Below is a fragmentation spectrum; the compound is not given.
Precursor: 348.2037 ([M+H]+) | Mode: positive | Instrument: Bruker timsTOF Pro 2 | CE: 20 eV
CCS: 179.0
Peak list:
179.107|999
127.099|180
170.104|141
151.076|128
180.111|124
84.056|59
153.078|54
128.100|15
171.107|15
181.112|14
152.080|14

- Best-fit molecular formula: C17H25N5O3
- Putative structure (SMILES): CCOc1ccc(C(C)NC(=O)NC(C)c2nncn2C)cc1OC
